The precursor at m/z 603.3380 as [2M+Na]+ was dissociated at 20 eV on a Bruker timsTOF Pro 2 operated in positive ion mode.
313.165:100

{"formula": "C15H22N4O2", "precursor_ion": "C30H44N8NaO4+"}
